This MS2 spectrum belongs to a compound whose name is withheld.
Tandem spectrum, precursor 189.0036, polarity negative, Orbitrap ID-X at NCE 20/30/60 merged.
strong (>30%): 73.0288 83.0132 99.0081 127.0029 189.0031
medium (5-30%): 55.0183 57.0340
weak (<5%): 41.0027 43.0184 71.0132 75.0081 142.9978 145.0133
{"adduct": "[M-H]-", "neutral_mass": "190.0114", "precursor_ion": "C6H5O7-", "formula": "C6H6O7", "rdbe": "4", "class": "Carboxylic acids and derivatives", "np_class": "Amino acids and Peptides; Small peptides", "smiles": "O=C1CC(O)(C(=O)O)C(C(=O)O)O1", "name": "Garcinia lactone"}
